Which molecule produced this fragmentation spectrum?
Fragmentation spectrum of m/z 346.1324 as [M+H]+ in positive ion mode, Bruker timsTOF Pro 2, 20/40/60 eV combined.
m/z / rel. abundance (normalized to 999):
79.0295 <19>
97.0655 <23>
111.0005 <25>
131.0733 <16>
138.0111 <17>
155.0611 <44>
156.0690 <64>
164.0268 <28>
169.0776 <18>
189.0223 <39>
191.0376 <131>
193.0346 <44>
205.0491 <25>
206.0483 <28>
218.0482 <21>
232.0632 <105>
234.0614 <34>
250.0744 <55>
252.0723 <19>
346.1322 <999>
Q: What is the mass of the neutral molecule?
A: 345.1244
Q: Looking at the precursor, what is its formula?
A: C18H21ClN3O2+
Q: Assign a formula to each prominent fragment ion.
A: 250.0744 C12H13ClN3O+, 232.0632 C12H11ClN3+, 191.0376 C10H8ClN2+, 189.0223 C10H6ClN2+, 156.0690 C10H8N2+, 155.0611 C10H7N2+
Q: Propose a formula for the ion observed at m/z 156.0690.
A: C10H8N2+
Q: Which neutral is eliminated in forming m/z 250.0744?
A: C6H8O
Q: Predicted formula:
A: C18H20ClN3O2
Q: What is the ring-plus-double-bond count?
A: 10
Q: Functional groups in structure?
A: aniline nitrogen, benzene ring, morpholine, aryl chloride
Q: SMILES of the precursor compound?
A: Clc1ccccc1-c1ccc(N2CCOC3(CCOCC3)C2)nn1
